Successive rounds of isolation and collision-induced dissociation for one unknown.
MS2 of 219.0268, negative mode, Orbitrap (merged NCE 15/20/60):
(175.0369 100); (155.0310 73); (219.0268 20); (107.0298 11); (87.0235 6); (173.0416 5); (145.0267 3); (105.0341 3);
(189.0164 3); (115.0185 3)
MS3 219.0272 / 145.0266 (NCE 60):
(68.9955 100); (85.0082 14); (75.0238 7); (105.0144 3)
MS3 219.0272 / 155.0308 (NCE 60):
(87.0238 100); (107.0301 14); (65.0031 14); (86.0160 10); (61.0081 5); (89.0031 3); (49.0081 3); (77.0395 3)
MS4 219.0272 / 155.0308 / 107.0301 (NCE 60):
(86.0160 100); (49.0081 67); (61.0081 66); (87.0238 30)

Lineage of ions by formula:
C9H6F3O3-, minus C2H2O3 gives C7H4F3-
C9H6F3O3-, minus CHFO2 gives C8H5F2O-, minus CHFO gives C7H4F-
ADDUCT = [M-H]-
FORMULA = C9H7F3O3
NAME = 3-(Trifluoromethyl)mandelic acid
SMILES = c1(C(F)(F)F)cccc(C(O)C(=O)O)c1
